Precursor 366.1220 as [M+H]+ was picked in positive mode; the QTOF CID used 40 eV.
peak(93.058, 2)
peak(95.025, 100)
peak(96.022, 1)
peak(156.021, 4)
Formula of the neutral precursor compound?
C17H20ClN3O4
Predicted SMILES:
CCC(CC)n1nccc1C(=O)Nc1ccc(OCC(=O)O)c(Cl)c1
